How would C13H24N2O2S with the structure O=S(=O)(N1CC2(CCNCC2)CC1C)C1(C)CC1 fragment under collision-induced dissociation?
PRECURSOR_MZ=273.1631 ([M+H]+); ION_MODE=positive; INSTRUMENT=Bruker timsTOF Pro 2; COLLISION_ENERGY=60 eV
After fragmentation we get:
**Large, above 30% of base peak** 139.124	96.081
**Medium, 5-30%** 110.097	153.139	94.066	82.066	80.050	98.097
**Small, below 5%** 108.082	81.058	79.055	122.097	77.039	95.074	93.071	81.071
